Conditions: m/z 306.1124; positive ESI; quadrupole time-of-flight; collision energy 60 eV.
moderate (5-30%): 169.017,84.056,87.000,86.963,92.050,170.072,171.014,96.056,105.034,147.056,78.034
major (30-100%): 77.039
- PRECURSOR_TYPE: [M+H]+
- Provide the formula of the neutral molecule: C14H16ClN5O
- Which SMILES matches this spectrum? C1CC1c1n[nH]c(C(=O)Nc2ccnn2CC2CC2)c1Cl
